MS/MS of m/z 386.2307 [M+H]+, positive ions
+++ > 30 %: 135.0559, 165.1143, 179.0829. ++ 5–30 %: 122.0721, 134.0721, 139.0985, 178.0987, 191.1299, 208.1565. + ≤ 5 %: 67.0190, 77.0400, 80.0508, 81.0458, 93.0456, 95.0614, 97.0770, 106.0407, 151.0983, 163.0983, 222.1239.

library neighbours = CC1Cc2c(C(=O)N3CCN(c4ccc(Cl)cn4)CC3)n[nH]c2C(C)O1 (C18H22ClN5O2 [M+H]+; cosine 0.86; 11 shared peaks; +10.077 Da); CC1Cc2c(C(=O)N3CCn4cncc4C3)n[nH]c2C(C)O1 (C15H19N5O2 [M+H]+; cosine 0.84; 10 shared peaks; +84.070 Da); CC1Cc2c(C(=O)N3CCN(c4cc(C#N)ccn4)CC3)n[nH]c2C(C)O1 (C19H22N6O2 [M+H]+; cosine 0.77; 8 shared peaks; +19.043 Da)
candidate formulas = C19H27N7O2 (+2.1 ppm), C16H31ClF3N5 (+3.7 ppm), C14H33FN5O4P (-5.2 ppm), C16H33F2N3O3S (+6.1 ppm), C19H32FN3O2S (+9.1 ppm); 46 CHNOPSFCl formulas within 10 ppm
formula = C19H27N7O2
fragments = 208.1565 C10H18N5+, 179.0829 C9H11N2O2+, 178.0987 C9H12N3O+, 165.1143 C8H13N4+, 139.0985 C6H11N4+, 135.0559 C7H7N2O+, 134.0721 C7H8N3+, 122.0721 C6H8N3+
smiles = CC1Cc2c(C(=O)N3CCN(c4ccnc(N(C)C)n4)CC3)n[nH]c2C(C)O1
instrument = Bruker timsTOF Pro 2
collision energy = 60 eV
ccs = 196.6
